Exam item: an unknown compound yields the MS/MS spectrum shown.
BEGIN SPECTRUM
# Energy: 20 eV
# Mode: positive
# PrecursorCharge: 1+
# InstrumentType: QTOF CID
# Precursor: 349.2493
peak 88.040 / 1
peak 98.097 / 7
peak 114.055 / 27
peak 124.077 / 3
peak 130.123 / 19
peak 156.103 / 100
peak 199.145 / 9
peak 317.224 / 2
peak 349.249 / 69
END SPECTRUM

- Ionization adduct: [M+H]+
- Neutral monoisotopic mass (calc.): 348.2413
- Formula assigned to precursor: C20H33N2O3+
- Which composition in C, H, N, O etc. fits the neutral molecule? C20H32N2O3
- Structural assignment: COC1CCN(C(=O)NCCOc2ccc(C(C)(C)C)cc2)C(C)C1
